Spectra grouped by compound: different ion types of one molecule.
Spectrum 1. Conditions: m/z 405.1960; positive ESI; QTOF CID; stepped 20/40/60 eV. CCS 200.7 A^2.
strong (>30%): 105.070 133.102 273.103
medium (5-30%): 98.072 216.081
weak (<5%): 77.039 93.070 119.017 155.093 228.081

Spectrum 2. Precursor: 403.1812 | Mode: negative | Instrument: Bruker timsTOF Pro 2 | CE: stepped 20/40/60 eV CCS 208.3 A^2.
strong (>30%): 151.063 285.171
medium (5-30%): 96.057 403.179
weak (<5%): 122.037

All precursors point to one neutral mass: 404.1887 from 405.1960 as [M+H]+; 404.1885 from 403.1812 as [M-H]-.
FORMULA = C20H28N4O3S
FRAGMENTS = from the [M-H]- precursor, 285.171 C16H21N4O-, 151.063 C6H7N4O-, 96.057 C4H6N3-
SMILES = Cc1cccc(C(C)(C)NCC(=O)Nc2cc(C)nn2C2CCS(=O)(=O)C2)c1
